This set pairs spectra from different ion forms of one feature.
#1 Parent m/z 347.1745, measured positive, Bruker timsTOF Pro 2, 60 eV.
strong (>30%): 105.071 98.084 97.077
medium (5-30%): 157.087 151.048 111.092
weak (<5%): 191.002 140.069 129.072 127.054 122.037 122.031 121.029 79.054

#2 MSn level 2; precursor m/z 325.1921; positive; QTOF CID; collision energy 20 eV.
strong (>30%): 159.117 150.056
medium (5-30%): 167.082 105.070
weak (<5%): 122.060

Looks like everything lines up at 324.1853 from 347.1745 as [M+Na]+; 324.1848 from 325.1921 as [M+H]+ neutral.
formula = C20H24N2O2
fragments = from the [M+Na]+ precursor, 129.072 C10H9+, 127.054 C10H7+, 121.029 C7H5O2+, 105.071 C8H9+, 79.054 C6H7+
smiles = Cc1cccc(C2(NC(=O)Cn3cccc(C)c3=O)CCCC2)c1
